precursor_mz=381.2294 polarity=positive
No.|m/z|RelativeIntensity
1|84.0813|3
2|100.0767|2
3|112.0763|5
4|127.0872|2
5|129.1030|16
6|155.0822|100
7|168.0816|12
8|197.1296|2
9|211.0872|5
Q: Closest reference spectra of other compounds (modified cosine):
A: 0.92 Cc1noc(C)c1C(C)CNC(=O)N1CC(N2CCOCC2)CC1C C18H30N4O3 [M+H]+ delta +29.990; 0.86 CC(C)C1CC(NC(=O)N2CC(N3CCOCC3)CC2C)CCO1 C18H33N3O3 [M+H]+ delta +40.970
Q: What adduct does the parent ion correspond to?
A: [M+H]+
Q: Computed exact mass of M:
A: 380.2212
Q: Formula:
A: C22H28N4O2
Q: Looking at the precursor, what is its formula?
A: C22H29N4O2+
Q: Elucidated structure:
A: c1ccc(CNC(=O)N2CC(N3CCOCC3)CC2C)cc1-c1cccnc1
Q: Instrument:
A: Bruker timsTOF Pro 2
Q: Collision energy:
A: 40 eV
Q: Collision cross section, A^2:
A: 185.4
